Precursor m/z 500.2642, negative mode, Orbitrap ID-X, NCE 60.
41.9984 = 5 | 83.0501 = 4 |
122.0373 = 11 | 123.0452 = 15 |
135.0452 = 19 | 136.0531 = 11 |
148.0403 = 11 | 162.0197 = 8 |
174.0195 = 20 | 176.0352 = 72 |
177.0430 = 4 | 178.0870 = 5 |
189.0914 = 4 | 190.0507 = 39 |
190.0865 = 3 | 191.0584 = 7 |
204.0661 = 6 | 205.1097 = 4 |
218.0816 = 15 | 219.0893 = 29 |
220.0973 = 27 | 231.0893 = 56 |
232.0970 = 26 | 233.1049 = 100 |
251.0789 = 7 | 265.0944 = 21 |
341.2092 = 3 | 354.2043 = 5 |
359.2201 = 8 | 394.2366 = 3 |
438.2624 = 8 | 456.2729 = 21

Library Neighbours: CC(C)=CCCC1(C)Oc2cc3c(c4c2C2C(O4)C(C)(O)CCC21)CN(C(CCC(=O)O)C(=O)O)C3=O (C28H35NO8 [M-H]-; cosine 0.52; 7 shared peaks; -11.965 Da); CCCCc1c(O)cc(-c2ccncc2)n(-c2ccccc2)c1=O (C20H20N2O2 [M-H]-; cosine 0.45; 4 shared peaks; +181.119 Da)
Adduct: [M-H]-
Formula: C28H39NO7
Class: Organic acids and derivatives > Carboxylic acids and derivatives > Amino acids, peptides, and analogues
Groups: carboxylic acid; lactam; phenol; alcohol; benzene ring
Smiles: CC(C)C(C(=O)O)N1Cc2c(cc(O)c3c2OC2(C3)C(C)CCC3C(C)(C)C(O)C(O)CC32C)C1=O
Reported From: Stachybotrys chartarum
